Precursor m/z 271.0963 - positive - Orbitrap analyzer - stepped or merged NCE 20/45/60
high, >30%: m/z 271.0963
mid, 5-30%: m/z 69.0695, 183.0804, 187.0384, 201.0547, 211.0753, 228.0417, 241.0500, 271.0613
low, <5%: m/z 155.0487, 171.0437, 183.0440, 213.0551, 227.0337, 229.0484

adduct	[M+H]+
formula	C16H14O4
smiles	CC(C)=CCc1c2ccoc2c(O)c2oc(=O)ccc12
name	Alloimperatorin
